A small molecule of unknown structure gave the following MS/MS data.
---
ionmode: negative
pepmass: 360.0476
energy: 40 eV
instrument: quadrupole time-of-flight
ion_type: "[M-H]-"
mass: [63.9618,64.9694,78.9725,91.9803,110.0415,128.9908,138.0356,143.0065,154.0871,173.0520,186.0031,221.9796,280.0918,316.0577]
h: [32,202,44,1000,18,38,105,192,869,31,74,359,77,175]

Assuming [M-H]-, what neutral mass results? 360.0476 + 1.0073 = 361.0549 Da.
131 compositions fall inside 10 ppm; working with C15H17ClFNO4S (-0.6 ppm; RDBE 7).
Interpreting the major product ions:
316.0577 C14H16ClFNO2S-, loss of carbon dioxide (CO2)
221.9796 C7H6ClFNO2S-, loss of C8H10O2
186.0031 C7H5FNO2S-, loss of C8H11ClO2
154.0871 C8H12NO2-, loss of C7H4ClFO2S
143.0065 C7H5ClF-, loss of C8H11NO4S
91.9803 CH2NO2S-, loss of C14H14ClFO2
64.9694 HO2S-, loss of C15H15ClFNO2
Fragment-to-structure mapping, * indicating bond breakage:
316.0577 *C1CN(S(=O)(=O)Cc2cc(F)ccc2Cl)CC1C1CC1
221.9796 *N(*)S(=O)(=O)Cc1cc(F)ccc1Cl
154.0871 *N1CC(C(=O)O)C(C2CC2)C1
143.0065 *Cc1cc(F)ccc1Cl
The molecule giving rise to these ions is O=C(O)C1CN(S(=O)(=O)Cc2cc(F)ccc2Cl)CC1C1CC1 (C15H17ClFNO4S).
